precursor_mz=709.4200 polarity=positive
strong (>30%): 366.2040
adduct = [2M+Na]+
neutral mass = 343.2147
formula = C21H29NO3
instrument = Bruker timsTOF Pro 2
collision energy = stepped 20/40/60 eV
ccs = 264.2
